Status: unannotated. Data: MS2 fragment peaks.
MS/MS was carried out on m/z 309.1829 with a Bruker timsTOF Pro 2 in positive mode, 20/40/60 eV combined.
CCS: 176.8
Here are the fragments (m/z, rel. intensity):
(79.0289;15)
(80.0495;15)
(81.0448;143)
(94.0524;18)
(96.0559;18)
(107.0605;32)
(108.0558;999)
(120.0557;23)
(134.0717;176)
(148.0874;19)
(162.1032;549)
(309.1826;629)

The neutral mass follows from [M+H]+ as 309.1829 - 1.0073 = 308.1756 Da.
Neutral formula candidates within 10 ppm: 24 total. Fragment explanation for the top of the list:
C14H21FN6O -1.5 ppm, 100%
C17H20N6 +2.2 ppm, 100%
C16H25ClN4 -3.7 ppm, 100%
C16H24N2O4 +6.5 ppm, 11%
C14H24N6S -8.7 ppm, 100%
Result: C17H20N6 (+2.2 ppm, RDBE 11). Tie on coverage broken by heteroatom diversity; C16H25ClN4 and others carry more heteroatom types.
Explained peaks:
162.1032 C9H12N3+, loss of C8H9N3
134.0717 C7H8N3+, loss of C10H13N3
108.0558 C5H6N3+, loss of C12H15N3
107.0605 C6H7N2+, loss of C11H14N4
81.0448 C4H5N2+, loss of C13H16N4
Assign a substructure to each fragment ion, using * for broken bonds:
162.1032 *C1CCN(c2cccnn2)CC1
81.0448 *c1cccnn1
Taken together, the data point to Cc1cc(C)c(C#N)c(NC2CCN(c3cccnn3)CC2)n1 (C17H20N6).
